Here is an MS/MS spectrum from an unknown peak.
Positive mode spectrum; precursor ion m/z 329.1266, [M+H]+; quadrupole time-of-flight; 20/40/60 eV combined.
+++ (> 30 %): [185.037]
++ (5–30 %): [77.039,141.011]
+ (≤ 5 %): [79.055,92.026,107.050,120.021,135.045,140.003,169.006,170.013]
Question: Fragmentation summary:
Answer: 185.037 C9H10ClO2+, 141.011 C7H6ClO+, 107.050 C7H7O+, 77.039 C6H5+
Question: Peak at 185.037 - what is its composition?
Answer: C9H10ClO2+
Question: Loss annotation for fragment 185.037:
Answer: C6H12N2O2
Question: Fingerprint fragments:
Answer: 107.050 = hydroxybenzyl, 77.039 = phenyl
Question: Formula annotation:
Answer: C15H21ClN2O4
Question: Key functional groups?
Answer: amide, methoxy, tertiary amine, benzene ring, morpholine, aryl chloride
Question: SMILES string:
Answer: COc1cc(CN2CCOC(C)C2C(N)=O)cc(Cl)c1OC
